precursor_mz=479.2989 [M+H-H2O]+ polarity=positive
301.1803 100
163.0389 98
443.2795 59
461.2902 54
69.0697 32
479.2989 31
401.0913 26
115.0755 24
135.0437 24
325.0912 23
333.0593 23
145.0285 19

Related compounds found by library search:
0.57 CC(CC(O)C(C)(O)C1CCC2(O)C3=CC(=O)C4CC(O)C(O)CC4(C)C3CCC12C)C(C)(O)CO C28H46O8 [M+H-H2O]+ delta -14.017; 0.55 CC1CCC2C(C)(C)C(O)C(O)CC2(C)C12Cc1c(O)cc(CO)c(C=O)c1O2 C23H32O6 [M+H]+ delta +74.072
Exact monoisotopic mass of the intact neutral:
496.3036
Possible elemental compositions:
C24H36N10O2 (-0.2 ppm), C27H44O8 (-2.9 ppm), C23H48N2O5S2 (+3.5 ppm); 58 CHNOPSFCl formulas within 5 ppm
State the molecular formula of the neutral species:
C27H44O8
Formula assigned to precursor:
C27H43O7+
What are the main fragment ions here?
461.2902 C27H41O6+, 443.2795 C27H39O5+, 301.1803 C19H25O3+
Into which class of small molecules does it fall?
Bile acids, alcohols and derivatives
SMILES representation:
CC(O)(CO)CCC(O)C(C)(O)C1CCC2(O)C3=CC(=O)C4CC(O)C(O)CC4(C)C3CCC12C
Detected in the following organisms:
Vitex glabrata, Chenopodium quinoa, Vitex pinnata and others
Instrument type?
Orbitrap ID-X
Energy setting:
stepped or merged NCE 15/20/60
